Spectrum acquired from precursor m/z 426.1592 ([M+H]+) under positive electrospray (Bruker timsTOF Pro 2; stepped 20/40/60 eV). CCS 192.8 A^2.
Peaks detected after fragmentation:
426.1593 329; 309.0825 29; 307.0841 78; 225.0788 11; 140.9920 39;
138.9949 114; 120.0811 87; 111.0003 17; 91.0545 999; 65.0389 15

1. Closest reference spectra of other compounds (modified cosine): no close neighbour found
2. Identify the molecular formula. C23H24ClN3O3
3. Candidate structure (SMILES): O=C1CC(C(=O)N2CCN(C(=O)c3ccccc3Cl)CC2)CN1Cc1ccccc1
